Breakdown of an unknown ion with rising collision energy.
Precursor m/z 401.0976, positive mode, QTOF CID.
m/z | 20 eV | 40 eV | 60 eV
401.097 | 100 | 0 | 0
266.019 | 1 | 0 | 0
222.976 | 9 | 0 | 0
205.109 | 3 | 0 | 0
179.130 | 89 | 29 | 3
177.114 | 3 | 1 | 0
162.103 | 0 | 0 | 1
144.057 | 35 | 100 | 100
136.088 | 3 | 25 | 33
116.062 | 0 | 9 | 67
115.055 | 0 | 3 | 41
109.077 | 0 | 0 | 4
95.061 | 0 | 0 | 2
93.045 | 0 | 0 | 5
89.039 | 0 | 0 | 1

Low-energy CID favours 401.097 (C19H22BrN4O+), whereas high-energy CID favours 144.057 (C8H6N3+).
ADDUCT	[M+H]+
FRAGMENTS	179.130 C9H15N4+, 144.057 C8H6N3+, 136.088 C7H10N3+, 116.062 C9H8+, 115.055 C9H7+
FORMULA	C19H21BrN4O
NAME	2-{4-[2-(4-bromophenyl)cyclopropanecarbonyl]piperazin-1-yl}-3-methylpyrazine
SMILES	C1(C(=O)N2CCN(c3nccnc3C)CC2)CC1c1ccc(Br)cc1
